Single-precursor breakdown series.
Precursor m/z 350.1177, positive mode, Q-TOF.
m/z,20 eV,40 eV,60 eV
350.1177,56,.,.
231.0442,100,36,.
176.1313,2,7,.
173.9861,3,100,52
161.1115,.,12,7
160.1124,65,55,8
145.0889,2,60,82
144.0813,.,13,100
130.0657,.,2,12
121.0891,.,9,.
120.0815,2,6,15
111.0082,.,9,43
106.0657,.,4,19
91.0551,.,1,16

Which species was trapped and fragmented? [M+H]+. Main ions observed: 173.9861 C5H4NO4S+, 160.1124 C11H14N+, 145.0889 C10H11N+, 144.0813 C10H10N+, 130.0657 C9H8N+, 120.0815 C8H10N+, 106.0657 C7H8N+, 91.0551 C7H7+. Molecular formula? C16H19N3O4S. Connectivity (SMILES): CC1CN(C)c2ccccc2CN1C(=O)c1ccc(S(N)(=O)=O)o1.
